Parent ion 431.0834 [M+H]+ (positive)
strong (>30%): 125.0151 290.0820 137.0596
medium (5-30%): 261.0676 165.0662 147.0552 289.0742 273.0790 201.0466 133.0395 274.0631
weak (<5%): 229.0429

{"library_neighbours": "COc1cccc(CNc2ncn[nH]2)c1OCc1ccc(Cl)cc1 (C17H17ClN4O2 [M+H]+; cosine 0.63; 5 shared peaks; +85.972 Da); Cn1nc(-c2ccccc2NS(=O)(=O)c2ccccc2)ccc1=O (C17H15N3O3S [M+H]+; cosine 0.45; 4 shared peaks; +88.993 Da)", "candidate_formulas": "C10H24ClFN4O7S2 (+0.5 ppm), C12H19ClF4N2O8 (-1.1 ppm), C21H19ClN2O4S (+1.7 ppm), C27H11FN2O3 (+1.8 ppm); 163 CHNOPSFCl formulas within 5 ppm", "formula": "C21H19ClN2O4S", "diagnostic_ions": "125.0151 = chlorobenzyl", "groups": "methoxy, sulfonamide, benzene ring, aryl chloride", "smiles": "COc1cccc(C=NNS(=O)(=O)c2ccccc2)c1OCc1cccc(Cl)c1", "instrument": "Orbitrap ID-X", "collision_energy": "NCE 30%"}
